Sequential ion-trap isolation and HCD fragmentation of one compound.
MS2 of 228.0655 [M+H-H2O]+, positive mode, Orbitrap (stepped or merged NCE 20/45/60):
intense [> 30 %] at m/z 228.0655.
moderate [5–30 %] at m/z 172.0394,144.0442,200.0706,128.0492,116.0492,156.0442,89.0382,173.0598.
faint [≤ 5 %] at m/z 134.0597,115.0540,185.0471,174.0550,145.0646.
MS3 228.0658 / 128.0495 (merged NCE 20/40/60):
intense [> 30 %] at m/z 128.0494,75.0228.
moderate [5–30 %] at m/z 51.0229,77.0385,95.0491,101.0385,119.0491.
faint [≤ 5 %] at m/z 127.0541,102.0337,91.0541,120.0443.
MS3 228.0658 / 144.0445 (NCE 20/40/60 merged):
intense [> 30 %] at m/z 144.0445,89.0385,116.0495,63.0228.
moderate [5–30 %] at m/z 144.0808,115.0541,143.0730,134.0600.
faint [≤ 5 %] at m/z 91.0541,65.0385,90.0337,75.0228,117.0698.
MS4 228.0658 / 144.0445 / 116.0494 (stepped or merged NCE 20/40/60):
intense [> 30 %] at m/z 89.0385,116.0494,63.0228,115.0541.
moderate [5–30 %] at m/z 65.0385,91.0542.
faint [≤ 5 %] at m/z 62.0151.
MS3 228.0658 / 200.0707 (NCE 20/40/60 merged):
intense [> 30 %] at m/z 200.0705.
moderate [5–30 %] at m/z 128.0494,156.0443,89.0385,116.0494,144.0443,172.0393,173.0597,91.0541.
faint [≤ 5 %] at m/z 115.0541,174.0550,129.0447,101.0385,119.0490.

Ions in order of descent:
C13H10NO3+, minus C4H4O3 gives C9H6N+
C13H10NO3+, minus C4H4O2 gives C9H6NO+, minus CO gives C8H6N+
C13H10NO3+, minus CO gives C12H10NO2+
Formula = C13H11NO4
Smiles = O=C(O)c1c[nH]cc1-c1ccc2c(c1)OCCO2
Name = 4-(2,3-dihydro-1,4-benzodioxin-6-yl)-1H-pyrrole-3-carboxylic acid
